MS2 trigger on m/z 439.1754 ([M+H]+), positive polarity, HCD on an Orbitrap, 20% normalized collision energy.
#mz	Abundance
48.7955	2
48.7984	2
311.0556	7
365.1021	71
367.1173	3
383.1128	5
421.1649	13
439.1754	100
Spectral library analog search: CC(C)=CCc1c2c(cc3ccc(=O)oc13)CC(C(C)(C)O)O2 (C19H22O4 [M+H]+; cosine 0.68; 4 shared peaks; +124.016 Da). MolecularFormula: C25H26O7. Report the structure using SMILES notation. c1(CC=C(C)C)c(-c2ccc(O)cc2O)oc2c(CC(O)C(=C)C)c(O)cc(O)c2c1=O.
